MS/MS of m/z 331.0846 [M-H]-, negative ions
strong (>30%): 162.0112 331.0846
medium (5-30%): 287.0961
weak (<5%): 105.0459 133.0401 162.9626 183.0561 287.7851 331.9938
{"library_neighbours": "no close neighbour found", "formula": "C17H17ClN2O3", "smiles": "CC1CC(C(=O)O)CN(C(=O)c2ccc(Cl)c3cccnc23)C1", "instrument": "Bruker timsTOF Pro 2", "collision_energy": "stepped 20/40/60 eV", "ccs": "188.0"}
